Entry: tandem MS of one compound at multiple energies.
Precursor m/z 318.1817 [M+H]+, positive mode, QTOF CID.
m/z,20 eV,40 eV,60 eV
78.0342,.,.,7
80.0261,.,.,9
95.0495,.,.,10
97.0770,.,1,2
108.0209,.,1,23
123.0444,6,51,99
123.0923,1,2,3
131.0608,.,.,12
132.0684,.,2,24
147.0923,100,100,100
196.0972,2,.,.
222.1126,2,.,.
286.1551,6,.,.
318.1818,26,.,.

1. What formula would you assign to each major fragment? 147.0923 C9H11N2+, 132.0684 C8H8N2+, 131.0608 C8H7N2+, 123.0444 C7H7O2+
2. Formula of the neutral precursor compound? C17H23N3O3
3. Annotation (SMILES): CCc1occc1C(=O)N1CC(OC)CC1c1nc(C)c(C)[nH]1
4. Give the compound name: 2-[(2S,4R)-1-(2-ethylfuran-3-carbonyl)-4-methoxypyrrolidin-2-yl]-4,5-dimethyl-1H-imidazole
